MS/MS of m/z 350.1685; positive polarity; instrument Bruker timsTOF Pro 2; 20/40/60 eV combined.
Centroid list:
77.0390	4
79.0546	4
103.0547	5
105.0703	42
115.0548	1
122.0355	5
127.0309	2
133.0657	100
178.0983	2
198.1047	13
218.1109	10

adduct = [M+H]+
neutral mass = 349.1602
diagnostic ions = 77.0390 = phenyl
formula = C18H21F2N3O2
rdbe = 9
smiles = CC(C)Cn1ncc(C(=O)NC2CCOc3ccccc32)c1C(F)F
